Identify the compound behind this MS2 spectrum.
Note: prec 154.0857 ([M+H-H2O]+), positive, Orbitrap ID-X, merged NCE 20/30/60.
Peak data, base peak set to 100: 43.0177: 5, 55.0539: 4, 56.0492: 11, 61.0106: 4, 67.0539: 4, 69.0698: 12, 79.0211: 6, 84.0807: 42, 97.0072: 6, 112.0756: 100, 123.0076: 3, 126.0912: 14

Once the [M+H-H2O]+ adduct is accounted for, M = 154.0857 + 17.0033 = 171.0890 Da.
A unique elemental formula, C8H13NO3, is obtained at 5 ppm (-3.2 ppm; RDBE 3).
Interpreting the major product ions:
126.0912 C7H12NO+, loss of carbon monoxide (CO)
112.0756 C6H10NO+, loss of ketene (C2H2O)
84.0807 C5H10N+, loss of C3H2O2; tetrahydropyridinium (piperidine type)
69.0698 C5H9+, loss of C3H3NO2
67.0539 C5H7+, loss of C3H5NO2
56.0492 C3H6N+, loss of C5H6O2
43.0177 C2H3O+, loss of C6H9NO
The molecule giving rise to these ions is CC(=O)N1CCCC(C(=O)O)C1 (C8H13NO3).
